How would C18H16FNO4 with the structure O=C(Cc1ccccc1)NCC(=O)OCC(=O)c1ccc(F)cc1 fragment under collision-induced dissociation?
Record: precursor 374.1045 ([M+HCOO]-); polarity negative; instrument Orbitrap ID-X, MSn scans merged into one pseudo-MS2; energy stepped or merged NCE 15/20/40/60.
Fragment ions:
(95.0302, 999),
(153.0353, 795),
(75.0240, 242),
(44.9977, 189),
(117.0346, 129),
(125.0408, 76),
(123.0252, 67),
(174.0556, 65),
(162.0552, 38),
(41.9983, 35),
(137.0407, 29),
(103.0190, 27),
(328.0979, 25),
(44.0141, 25)
